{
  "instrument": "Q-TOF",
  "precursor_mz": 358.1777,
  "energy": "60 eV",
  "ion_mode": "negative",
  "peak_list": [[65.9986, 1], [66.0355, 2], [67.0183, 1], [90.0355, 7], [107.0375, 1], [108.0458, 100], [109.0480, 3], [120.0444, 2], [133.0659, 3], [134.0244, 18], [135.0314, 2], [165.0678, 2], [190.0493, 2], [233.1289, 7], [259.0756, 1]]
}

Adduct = [M-H]-
Formula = C19H25N3O4
Fragments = 233.1289 C13H17N2O2-; 134.0244 C7H4NO2-; 108.0458 C6H6NO-
Smiles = CN1CC(C(=O)Nc2ccc(C(=O)NC3CCCCC3)c(O)c2)CC1=O
